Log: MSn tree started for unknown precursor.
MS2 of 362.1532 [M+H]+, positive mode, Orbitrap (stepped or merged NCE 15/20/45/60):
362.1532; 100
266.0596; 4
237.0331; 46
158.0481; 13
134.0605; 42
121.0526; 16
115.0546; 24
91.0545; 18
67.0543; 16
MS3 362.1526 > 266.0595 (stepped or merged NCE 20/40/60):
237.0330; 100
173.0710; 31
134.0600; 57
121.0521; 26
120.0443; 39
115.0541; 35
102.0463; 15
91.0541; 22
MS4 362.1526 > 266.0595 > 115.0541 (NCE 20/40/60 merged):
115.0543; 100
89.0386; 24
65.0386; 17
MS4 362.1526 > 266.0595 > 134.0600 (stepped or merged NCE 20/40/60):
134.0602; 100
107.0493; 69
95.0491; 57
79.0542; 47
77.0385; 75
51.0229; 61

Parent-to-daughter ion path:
C18H24N3O3S+ -(C7H12)-> C11H12N3O3S+
Which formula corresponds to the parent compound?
C18H23N3O3S
Translate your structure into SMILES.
COc1ccccc1-n1cc(S(=O)(=O)N2CC3(CCCCC3)C2)cn1
Molecule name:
2-{[1-(2-methoxyphenyl)-1H-pyrazol-4-yl]sulfonyl}-2-azaspiro[3.5]nonane
